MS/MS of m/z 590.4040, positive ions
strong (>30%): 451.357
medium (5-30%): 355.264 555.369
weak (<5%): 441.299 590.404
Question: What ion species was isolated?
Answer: [M+NH4]+
Question: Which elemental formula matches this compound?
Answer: C34H52O7
Question: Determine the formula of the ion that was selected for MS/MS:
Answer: C34H56NO7+
Question: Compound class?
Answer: Prenol lipids / Triterpenoids
Question: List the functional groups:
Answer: carboxylic acid, ester, alcohol, steroid-type tetracycle
Question: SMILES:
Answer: C=C(CCC(C)C1CCC2(C)C3=C(CC(O)C12C)C1(C)CCC(OC(=O)CC(=O)O)C(C)(C)C1CC3)C(C)C(=O)O
Question: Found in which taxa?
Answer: Piptoporus betulinus
Question: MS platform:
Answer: Orbitrap ID-X
Question: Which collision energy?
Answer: NCE 15%
